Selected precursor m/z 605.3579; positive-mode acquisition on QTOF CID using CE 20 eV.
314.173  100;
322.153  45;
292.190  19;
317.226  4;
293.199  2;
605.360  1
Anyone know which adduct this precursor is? [2M+Na]+
Neutral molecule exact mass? 291.1834
Top-ranked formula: C17H25NO3
Determine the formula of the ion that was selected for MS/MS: C34H50N2NaO6+
Which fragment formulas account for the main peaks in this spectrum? 314.173 C17H25NNaO3+
